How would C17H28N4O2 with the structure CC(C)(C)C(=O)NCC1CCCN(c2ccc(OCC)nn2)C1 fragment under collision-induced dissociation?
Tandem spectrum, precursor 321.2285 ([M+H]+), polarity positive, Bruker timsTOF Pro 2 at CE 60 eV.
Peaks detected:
Major, > 30 % at m/z 138.0668 [C6H8N3O+] 111.0559 [C5H7N2O+].
Moderate, 5–30 % at m/z 124.0513 [C5H6N3O+] 192.1136 [C10H14N3O+] 97.0404 [C4H5N2O+] 164.0825 [C8H10N3O+] 80.0141 [C4H2NO+] 150.0671 [C7H8N3O+].
